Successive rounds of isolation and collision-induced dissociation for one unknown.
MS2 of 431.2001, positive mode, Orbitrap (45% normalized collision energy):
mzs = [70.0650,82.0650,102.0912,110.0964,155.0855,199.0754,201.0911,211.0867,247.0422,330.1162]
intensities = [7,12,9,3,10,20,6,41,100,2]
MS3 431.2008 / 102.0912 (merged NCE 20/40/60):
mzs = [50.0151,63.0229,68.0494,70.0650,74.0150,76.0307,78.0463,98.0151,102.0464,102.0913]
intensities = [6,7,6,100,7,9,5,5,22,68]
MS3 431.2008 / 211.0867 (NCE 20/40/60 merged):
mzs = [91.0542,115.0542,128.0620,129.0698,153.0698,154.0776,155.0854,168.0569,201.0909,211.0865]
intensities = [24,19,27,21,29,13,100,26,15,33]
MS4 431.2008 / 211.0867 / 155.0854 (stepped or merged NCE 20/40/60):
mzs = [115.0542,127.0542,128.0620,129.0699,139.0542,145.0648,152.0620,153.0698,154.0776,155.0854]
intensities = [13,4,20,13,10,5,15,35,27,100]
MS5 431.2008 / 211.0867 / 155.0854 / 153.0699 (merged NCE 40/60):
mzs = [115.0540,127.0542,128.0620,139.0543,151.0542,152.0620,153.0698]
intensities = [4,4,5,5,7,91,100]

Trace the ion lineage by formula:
C23H31N2O4S+, minus C18H19NO3S gives C5H12NO+
{"adduct": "[M+H]+", "formula": "C23H30N2O4S", "smiles": "COC1CCN(C2CCN(S(=O)(=O)c3ccc(Oc4cccc(C)c4)cc3)CC2)C1"}
